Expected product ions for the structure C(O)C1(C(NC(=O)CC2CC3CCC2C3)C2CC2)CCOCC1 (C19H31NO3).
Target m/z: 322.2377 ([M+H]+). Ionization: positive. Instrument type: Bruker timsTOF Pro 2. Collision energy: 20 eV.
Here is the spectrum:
[95.086:134] [C7H11+],[107.086:93] [C8H11+],[121.102:112] [C9H13+],[133.102:64] [C10H13+],[139.112:189] [C9H15O+],[151.112:109] [C10H15O+],[154.123:601] [C9H16NO+],[169.123:105] [C10H17O2+],[186.150:94] [C10H20NO2+],[256.080:106],[304.228:103] [C19H30NO2+],[322.239:1000] [C19H32NO3+]
